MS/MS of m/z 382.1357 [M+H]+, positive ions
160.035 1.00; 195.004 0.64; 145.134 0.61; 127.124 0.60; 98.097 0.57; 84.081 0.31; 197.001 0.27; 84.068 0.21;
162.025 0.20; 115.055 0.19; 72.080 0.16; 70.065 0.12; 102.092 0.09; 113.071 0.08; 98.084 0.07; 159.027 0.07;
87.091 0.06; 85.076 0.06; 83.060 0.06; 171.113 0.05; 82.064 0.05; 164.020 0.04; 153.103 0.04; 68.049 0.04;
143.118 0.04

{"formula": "C18H24ClN3O2S", "groups": "alcohol, tertiary amine, urea, benzene ring, piperazine, thiophene, aryl chloride", "smiles": "N1(CC(C)O)CCN(C(=O)NCc2sc3ccc(Cl)cc3c2C)CC1", "name": "N-[(5-chloro-3-methyl-1-benzothiophen-2-yl)methyl]-4-[(2R)-2-hydroxypropyl]piperazine-1-carboxamide", "instrument": "Bruker timsTOF Pro 2", "collision_energy": "60 eV", "ccs": "183.7"}
